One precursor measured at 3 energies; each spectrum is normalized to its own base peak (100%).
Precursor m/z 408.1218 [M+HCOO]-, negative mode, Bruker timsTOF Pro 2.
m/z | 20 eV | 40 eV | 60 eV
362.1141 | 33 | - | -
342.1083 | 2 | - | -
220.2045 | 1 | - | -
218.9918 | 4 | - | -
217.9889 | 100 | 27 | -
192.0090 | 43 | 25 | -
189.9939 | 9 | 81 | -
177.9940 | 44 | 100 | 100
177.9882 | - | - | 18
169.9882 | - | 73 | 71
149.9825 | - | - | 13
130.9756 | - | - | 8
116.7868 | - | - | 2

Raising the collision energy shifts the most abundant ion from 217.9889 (C8H3F3NOS-) to 177.9940 (C6H3F3NS-).
FORMULA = C15H20F3N3O2S
SMILES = CCN(CC(=O)NC(C)C)C(=O)CSc1ccc(C(F)(F)F)cn1
